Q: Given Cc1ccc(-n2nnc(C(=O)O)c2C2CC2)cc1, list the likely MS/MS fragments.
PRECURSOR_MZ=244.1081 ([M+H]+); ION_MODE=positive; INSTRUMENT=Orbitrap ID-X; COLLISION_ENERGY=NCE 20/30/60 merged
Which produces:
m/z = 158.0962 91.0539 170.0964 154.0649 155.0728 244.1079 128.0618 143.0853 109.0645 143.0727 65.0383 119.0601 156.0806 115.0539 183.0679 168.0806
Relative = 1.00 0.63 0.49 0.44 0.43 0.27 0.18 0.14 0.11 0.08 0.07 0.07 0.07 0.06 0.05 0.04
